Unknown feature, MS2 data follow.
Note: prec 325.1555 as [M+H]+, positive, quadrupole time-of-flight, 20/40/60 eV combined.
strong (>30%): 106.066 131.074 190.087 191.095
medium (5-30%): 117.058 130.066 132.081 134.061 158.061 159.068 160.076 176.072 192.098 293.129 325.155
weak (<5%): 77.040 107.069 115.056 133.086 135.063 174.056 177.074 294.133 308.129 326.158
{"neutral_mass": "324.1474", "precursor_ion": "C19H21N2O3+", "formula": "C19H20N2O3", "rdbe": "11", "smiles": "COC(=O)c1cccc2c1CCCN2Cc1ccc(C(N)=O)cc1", "name": "methyl 1-[(4-carbamoylphenyl)methyl]-1,2,3,4-tetrahydroquinoline-5-carboxylate"}
